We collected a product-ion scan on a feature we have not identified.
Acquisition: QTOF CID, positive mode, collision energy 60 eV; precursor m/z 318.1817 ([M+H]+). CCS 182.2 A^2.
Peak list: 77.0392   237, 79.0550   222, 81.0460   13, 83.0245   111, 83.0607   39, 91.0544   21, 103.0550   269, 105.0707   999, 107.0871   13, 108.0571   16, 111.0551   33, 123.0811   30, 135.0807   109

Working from [M+H]+: M = 318.1817 - 1.0073 = 317.1744 Da.
Of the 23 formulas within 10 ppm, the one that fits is C17H23N3O3 (+1.5 ppm, RDBE 8).
Reading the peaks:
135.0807 C9H11O+, loss of C8H13N3O2
111.0551 C5H7N2O+, loss of C12H17NO2
105.0707 C8H9+, loss of C9H15N3O3
103.0550 C8H7+, loss of C9H17N3O3
83.0607 C4H7N2+, loss of C13H17NO3
83.0245 C3H3N2O+, loss of C14H21NO2
79.0550 C6H7+, loss of C11H17N3O3
77.0392 C6H5+, loss of C11H19N3O3; phenyl
Possible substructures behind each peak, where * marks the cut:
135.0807 *COc1cc(C)ccc1C
111.0551 *C(C)c1nc(C)no1
105.0707 *c1cc(C)ccc1C
103.0550 *c1cc(C)ccc1C
Answer: 3-(2,5-dimethylphenoxy)-N-methyl-N-[1-(3-methyl-1,2,4-oxadiazol-5-yl)ethyl]propanamide; C17H23N3O3; Cc1ccc(C)c(OCCC(=O)N(C)C(C)c2nc(C)no2)c1
